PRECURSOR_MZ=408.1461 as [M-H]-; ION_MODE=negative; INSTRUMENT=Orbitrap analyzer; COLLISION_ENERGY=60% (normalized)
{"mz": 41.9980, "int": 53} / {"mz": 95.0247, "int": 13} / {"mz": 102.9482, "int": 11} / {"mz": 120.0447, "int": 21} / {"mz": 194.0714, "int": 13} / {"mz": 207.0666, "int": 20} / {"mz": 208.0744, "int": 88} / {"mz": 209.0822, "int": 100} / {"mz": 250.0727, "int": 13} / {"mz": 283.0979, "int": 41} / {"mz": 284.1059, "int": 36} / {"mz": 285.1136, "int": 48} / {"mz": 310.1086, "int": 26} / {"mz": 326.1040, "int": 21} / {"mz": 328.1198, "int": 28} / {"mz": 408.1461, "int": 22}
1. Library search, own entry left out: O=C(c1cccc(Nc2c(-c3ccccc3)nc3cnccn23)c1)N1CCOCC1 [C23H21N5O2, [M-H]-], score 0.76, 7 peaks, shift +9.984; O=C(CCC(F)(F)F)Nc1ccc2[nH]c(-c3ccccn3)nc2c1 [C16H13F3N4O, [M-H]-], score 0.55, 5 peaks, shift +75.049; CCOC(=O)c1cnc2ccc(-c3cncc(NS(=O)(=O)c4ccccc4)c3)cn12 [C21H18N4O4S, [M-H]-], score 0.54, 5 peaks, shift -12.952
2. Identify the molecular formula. C24H19N5O2
3. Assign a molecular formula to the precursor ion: C24H18N5O2-
4. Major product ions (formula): 285.1136 C18H13N4-, 283.0979 C18H11N4-, 209.0822 C12H9N4-, 208.0744 C12H8N4-, 41.9980 CNO-
5. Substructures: amide, aniline nitrogen, benzene ring, furan, imidazole
6. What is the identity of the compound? N-[(FURAN-2-YL)METHYL]-3-({2-PHENYLIMIDAZO[1,2-A]PYRAZIN-3-YL}AMINO)BENZAMIDE
7. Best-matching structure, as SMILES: O=C(NCc1ccco1)c1cccc(Nc2c(-c3ccccc3)nc3cnccn23)c1
